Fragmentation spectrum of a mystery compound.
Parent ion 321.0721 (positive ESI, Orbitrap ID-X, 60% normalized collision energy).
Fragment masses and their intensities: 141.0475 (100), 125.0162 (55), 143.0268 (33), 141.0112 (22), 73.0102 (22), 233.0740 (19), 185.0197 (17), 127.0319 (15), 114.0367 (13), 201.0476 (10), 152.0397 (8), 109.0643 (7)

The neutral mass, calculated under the [M+H]+ assumption, is 321.0721 - 1.0073 = 320.0648 Da.
Neutral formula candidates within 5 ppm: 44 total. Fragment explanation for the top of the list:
C14H18ClFO3S -0.3 ppm, 96%
C15H16N2O2S2 -1.6 ppm, 100%
C8H13FN8OS2 +3.3 ppm, 100%
Fragment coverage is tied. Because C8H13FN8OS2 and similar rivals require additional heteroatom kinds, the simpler C15H16N2O2S2 is chosen (-1.6 ppm; RDBE 9).
Annotated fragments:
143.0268 C5H7N2OS+, loss of C10H10OS
141.0475 C6H9N2S+, loss of C9H8O2S
141.0112 C5H5N2OS+, loss of C10H12OS
125.0162 C5H5N2S+, loss of C10H12O2S
73.0102 C3H5S+, loss of C12H12N2O2S
Fragment-to-structure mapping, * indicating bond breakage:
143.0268 *C(=O)N(*)c1ncc(C)s1
141.0112 *C(=O)N(*)c1ncc(C)s1
Taken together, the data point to 2-(2-methoxyphenyl)-5-methyl-3-(5-methyl-1,3-thiazol-2-yl)-1,3-thiazolidin-4-one (C15H16N2O2S2; COc1ccccc1C1SC(C)C(=O)N1c1ncc(C)s1).
